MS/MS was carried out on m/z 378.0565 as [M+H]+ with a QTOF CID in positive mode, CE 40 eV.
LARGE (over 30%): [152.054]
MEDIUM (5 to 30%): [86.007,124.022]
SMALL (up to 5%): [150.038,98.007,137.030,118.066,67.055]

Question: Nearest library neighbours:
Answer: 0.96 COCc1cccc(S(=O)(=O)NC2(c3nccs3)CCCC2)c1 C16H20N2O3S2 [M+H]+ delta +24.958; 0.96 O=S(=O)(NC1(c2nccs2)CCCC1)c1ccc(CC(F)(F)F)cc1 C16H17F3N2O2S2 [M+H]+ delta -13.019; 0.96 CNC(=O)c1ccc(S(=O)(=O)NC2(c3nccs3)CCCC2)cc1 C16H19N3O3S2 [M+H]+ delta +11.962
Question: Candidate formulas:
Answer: C14H14F3N3O2S2 (+3.4 ppm), C11H13ClFN7O3S (+5.1 ppm), C13H16NO10P (-5.2 ppm), C10H18Cl2F5N3S (-7.0 ppm); 157 CHNOPSFCl formulas within 10 ppm
Question: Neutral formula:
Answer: C14H14F3N3O2S2
Question: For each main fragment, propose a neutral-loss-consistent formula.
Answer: 124.022 C6H6NS+
Question: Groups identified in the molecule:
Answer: sulfonamide; pyridine; thiazole; trifluoromethyl
Question: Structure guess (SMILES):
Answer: c1cc(S(=O)(=O)NC2(c3nccs3)CCCC2)cnc1C(F)(F)F
